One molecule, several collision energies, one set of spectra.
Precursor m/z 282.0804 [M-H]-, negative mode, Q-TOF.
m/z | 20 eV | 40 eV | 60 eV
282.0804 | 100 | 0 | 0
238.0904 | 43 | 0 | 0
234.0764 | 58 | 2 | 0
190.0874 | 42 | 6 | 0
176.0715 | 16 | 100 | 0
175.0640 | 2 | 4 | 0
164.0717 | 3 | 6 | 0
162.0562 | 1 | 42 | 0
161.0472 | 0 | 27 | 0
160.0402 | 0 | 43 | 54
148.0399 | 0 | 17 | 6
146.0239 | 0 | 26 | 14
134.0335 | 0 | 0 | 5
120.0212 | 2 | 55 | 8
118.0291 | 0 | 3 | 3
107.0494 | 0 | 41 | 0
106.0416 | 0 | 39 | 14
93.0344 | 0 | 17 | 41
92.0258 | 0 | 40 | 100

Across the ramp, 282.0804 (C13H16NO4S-) is the base peak at the low end and 92.0258 (C6H4O-) at the high end.
Give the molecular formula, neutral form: C13H17NO4S. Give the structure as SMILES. COc1ccc(C(=O)NC(CCSC)C(=O)O)cc1.
